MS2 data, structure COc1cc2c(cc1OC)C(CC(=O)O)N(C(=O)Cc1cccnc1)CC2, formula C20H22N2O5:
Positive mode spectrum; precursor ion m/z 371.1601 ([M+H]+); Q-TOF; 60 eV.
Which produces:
strong (>30%): 92.050 93.058 148.076 176.072 177.078 192.103
medium (5-30%): 120.045 131.073 145.065 159.069 160.083 161.060
Collision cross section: 196.5
